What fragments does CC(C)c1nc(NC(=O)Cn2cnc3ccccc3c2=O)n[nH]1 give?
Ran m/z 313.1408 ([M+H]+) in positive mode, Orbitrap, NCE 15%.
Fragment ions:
mz_array = [127.0976, 159.0552, 187.0501, 313.1407];
intensity_array = [47, 5, 100, 32];
